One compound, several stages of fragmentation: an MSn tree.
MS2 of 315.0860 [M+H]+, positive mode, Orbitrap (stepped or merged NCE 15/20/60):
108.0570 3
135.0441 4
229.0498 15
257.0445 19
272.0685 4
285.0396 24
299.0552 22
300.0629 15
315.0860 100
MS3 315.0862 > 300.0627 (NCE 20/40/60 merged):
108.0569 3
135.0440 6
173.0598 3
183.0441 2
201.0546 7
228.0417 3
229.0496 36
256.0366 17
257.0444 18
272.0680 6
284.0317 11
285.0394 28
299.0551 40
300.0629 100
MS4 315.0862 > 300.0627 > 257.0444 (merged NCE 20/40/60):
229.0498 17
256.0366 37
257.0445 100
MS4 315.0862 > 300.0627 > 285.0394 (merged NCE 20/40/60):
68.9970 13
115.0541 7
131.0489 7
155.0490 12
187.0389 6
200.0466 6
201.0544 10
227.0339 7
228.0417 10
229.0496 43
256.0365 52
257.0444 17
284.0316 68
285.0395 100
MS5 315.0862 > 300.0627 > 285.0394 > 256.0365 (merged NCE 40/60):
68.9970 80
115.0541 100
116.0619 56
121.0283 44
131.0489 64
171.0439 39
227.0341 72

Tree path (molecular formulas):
C17H15O6+ -(CH3)-> C16H12O6+ -(C2H3O)-> C14H9O5+
C17H15O6+ -(CH3)-> C16H12O6+ -(CH3)-> C15H9O6+ -(CHO)-> C14H8O5+
Formula: C17H14O6
Class: Flavonoids
Np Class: Shikimates and Phenylpropanoids > Flavonoids
Smiles: COc1ccc(-c2oc3cc(O)cc(O)c3c(=O)c2OC)cc1
Name: Ermanin
